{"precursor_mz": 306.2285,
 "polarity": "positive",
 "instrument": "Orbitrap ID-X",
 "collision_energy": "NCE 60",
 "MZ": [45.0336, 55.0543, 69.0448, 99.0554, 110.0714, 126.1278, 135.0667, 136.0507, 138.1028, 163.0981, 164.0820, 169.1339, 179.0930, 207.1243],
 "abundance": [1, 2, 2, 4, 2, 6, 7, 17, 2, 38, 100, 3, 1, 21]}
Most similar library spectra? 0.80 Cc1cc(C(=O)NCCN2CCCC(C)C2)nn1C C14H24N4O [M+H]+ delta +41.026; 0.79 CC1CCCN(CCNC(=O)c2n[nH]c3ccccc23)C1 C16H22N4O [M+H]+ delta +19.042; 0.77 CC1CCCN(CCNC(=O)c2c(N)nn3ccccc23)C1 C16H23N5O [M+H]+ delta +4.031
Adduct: [M+H]+
Formulas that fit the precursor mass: C16H35NS2 (+0.4 ppm), C16H27N5O (-1.1 ppm), C15H31NO5 (+3.3 ppm); 4 CHNOPSFCl formulas within 5 ppm
Molecular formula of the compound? C16H27N5O
Which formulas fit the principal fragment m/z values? 207.1243 C10H15N4O+, 169.1339 C9H17N2O+, 164.0820 C8H10N3O+, 163.0981 C8H11N4+, 136.0507 C6H6N3O+, 135.0667 C6H7N4+, 126.1278 C8H16N+, 99.0554 C4H7N2O+
What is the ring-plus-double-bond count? 6
Identify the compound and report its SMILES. C1CCN(CCNC(=O)c2c(C)nn3c2NCCC3)CC1C
